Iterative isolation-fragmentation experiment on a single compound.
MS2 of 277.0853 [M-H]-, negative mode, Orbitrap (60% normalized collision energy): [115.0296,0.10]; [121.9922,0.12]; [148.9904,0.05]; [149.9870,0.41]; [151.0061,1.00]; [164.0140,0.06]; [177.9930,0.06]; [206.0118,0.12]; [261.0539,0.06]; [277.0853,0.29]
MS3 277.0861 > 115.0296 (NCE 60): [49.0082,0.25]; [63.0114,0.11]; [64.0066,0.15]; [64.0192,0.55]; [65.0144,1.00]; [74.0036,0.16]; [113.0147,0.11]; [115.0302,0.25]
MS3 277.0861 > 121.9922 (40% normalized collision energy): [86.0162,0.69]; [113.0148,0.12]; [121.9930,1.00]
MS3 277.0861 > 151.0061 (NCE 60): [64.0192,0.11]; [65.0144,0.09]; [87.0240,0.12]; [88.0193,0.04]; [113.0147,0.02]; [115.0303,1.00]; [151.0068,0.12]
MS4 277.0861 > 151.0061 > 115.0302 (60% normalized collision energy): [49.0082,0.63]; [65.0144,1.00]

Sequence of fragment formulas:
C13H14ClN4O- -(C6H11ClN2O)-> C7H3N2-
C13H14ClN4O- -(C6H10N2O)-> C7H4ClN2- -(ClH)-> C7H3N2-
Composition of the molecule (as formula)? C13H15ClN4O. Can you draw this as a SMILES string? n1[nH]c2ccc(Cl)cc2c1C(=O)N1CCN(C)CC1.
